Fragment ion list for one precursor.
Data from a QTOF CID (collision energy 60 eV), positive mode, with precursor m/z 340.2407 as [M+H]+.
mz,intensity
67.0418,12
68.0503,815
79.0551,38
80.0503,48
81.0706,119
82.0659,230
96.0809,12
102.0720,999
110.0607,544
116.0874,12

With [M+H]+ as the ion type, we get M = 340.2407 - 1.0073 = 339.2334.
Searched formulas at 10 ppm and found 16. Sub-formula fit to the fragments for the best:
C11H30FN9S +1.6 ppm, 97%
C18H30FN3O2 +3.6 ppm, 100%
C23H30FN -8.3 ppm, 81%
Consensus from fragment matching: C18H30FN3O2 (+3.6 ppm error, RDBE 5).
Working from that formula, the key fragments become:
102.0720 C5H9FN+, loss of C13H22N2O2
82.0659 C5H8N+, loss of C13H23FN2O2
81.0706 C6H9+, loss of C12H22FN3O2
68.0503 C4H6N+, loss of C14H25FN2O2
Give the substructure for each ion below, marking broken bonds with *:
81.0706 *C1CCC(*)CC1
Hence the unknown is C(NC1CCC(OC)CC1)C1CC(F)CN1Cc1c(C)noc1C, corresponding to C18H30FN3O2.
